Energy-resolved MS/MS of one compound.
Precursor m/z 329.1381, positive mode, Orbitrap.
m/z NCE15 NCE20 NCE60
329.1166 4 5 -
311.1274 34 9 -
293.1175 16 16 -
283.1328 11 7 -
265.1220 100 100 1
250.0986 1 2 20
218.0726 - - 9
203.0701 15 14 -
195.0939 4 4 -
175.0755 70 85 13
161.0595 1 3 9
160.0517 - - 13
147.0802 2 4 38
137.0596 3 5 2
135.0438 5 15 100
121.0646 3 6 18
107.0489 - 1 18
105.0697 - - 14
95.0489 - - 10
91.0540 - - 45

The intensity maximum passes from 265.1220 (C18H17O2+) at low energy to 135.0438 (C8H7O2+) at high energy.
Q: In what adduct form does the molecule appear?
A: [M+H]+
Q: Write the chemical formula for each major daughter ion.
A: 311.1274 C19H19O4+, 293.1175 C19H17O3+, 283.1328 C18H19O3+, 265.1220 C18H17O2+, 250.0986 C17H14O2+, 203.0701 C12H11O3+, 175.0755 C11H11O2+, 160.0517 C10H8O2+
Q: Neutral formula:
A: C19H20O5
Q: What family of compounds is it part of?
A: Stilbenes
Q: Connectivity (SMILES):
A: c1(C(=O)C(CCC(=O)O)c2ccccc2OC)ccccc1OC
